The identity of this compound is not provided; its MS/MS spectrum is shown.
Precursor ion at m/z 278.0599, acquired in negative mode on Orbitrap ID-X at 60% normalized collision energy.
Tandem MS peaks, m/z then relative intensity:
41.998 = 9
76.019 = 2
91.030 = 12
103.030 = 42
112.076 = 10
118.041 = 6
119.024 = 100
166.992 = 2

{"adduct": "[M-H]-", "neutral_mass": "279.0678", "precursor_ion": "C12H12N3O3S-", "fragments": "112.076 C6H10NO-; 103.030 C6H3N2-; 41.998 CNO-", "diagnostic_ions": "41.998 = cyanate", "formula": "C12H13N3O3S", "rdbe": "8", "groups": "amide; nitrile; sulfonamide; pyridine", "smiles": "N#Cc1cncc(S(=O)(=O)NC(=O)C2CCCC2)c1"}
